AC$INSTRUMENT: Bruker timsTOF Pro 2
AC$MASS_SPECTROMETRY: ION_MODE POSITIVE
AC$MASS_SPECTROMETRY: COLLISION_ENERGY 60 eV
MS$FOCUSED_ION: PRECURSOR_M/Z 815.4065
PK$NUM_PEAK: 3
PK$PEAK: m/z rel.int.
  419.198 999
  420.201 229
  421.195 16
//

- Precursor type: [2M+Na]+
- What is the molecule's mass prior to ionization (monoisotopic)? 396.2083
- So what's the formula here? C20H32N2O4S
